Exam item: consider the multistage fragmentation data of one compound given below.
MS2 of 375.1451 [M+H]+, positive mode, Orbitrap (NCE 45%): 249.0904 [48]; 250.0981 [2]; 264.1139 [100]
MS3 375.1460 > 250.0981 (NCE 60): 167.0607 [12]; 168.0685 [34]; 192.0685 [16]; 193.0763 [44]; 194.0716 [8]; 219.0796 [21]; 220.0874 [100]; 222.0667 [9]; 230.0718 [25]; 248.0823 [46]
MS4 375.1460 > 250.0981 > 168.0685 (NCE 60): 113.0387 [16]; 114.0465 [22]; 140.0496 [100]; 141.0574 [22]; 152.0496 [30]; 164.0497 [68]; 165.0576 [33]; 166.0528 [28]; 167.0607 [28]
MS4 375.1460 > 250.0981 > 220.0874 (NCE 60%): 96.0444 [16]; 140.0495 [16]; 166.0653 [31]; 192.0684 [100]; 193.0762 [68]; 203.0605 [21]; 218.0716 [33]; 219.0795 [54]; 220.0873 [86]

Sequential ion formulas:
C21H19N4O3+ -(C6H7NO2)-> C15H12N3O+ -(C4H4NO)-> C11H8N2+
C21H19N4O3+ -(C6H7NO2)-> C15H12N3O+ -(CH2O)-> C14H10N3+
1. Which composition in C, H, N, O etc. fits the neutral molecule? C21H18N4O3
2. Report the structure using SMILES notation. COc1ccc2c(n1)c(CCNC(=O)c1ccco1)c1n2Cc2cccnc2-1
3. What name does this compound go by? nmdpef
